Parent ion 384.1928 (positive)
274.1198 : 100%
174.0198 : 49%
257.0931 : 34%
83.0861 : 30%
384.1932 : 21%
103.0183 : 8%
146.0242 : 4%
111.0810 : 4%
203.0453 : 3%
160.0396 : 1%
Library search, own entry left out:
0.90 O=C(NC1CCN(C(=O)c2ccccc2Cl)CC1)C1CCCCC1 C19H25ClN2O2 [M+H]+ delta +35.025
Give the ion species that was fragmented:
[M+H]+
Mass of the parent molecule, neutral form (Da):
383.1845
Which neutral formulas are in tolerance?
C19H30FN3S2 (-2.6 ppm), C21H25N3O4 (+2.7 ppm), C15H27F2N3O6 (-3.3 ppm), C12H30N7O3PS (-3.4 ppm), C17H31ClFNO5 (-5.1 ppm); 66 CHNOPSFCl formulas within 10 ppm
Proposed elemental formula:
C21H25N3O4
Exercise: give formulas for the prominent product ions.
274.1198 C14H16N3O3+, 257.0931 C14H13N2O3+, 174.0198 C9H4NO3+, 103.0183 C7H3O+, 83.0861 C6H11+
Inferred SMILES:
O=C1NC(=O)c2cc(C(=O)N3CCC(NC(=O)C4CCCCC4)CC3)ccc21
MS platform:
Bruker timsTOF Pro 2
Collision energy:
stepped 20/40/60 eV
CCS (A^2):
194.0
